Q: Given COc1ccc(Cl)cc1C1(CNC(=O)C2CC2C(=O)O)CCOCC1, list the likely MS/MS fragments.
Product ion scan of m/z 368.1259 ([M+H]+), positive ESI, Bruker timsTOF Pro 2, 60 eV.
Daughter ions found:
peakList <- data.frame(mz = c(91.055, 112.040, 113.024, 115.055, 125.016, 128.063, 143.086, 145.065, 155.026, 158.074, 159.080, 160.088, 171.081, 186.105),
  h = c(16, 20, 43, 13, 100, 17, 21, 18, 38, 36, 38, 21, 54, 16),
  assignment = c("C7H7+", "C5H6NO2+", "C5H5O3+", NA, "C7H6Cl+", NA, "C11H11+", "C10H9O+", "C8H8ClO+", NA, "C11H11O+", NA, "C12H11O+", NA))
